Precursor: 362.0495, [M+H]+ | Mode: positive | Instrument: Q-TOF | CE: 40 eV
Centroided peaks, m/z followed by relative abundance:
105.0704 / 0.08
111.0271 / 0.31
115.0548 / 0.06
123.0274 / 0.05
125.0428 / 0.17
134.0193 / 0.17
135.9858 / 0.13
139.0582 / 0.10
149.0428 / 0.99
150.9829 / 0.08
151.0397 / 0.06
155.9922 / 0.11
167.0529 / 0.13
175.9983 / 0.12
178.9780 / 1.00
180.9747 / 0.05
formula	C15H14F3NO2S2
smiles	CC1(CNC(=O)c2ccsc2C(F)(F)F)OCCc2sccc21
